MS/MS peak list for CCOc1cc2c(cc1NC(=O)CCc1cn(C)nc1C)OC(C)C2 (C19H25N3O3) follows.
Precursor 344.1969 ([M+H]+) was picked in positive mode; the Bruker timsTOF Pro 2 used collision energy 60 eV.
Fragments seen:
m/z (Th);Rel. Int.
68.050;8
97.076;6
109.076;100
123.092;4
136.076;6
138.055;10
147.045;11
148.076;23
150.055;6
151.087;5
164.071;18
165.079;46
